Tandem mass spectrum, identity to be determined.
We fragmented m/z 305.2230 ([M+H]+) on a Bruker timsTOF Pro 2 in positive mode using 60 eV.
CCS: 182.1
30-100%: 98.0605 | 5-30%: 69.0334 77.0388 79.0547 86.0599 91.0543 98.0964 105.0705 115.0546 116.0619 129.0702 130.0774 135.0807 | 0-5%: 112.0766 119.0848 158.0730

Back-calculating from [M+H]+, 305.2230 - 1.0073 yields a neutral mass of 304.2157 Da.
The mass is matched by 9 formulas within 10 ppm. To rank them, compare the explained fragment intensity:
C18H28N2O2 +2.1 ppm, 100%
C11H25FN8O +7.2 ppm, 69%
C15H29FN2O3 -1.6 ppm, 59%
C15H32N2O2S -9.0 ppm, 59%
C18H28N2O2 was retained as the molecular formula: +2.1 ppm, RDBE 6, best fragment agreement.
My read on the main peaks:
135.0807 C9H11O+, loss of C9H18N2O
105.0705 C8H9+, loss of C10H20N2O2
98.0964 C6H12N+, loss of C12H17NO2
98.0605 C5H8NO+, loss of C13H21NO
91.0543 C7H7+, loss of C11H22N2O2
Note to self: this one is Cc1ccc(OCCCC(=O)N2CCC(N)CC2C)cc1C, C18H28N2O2.
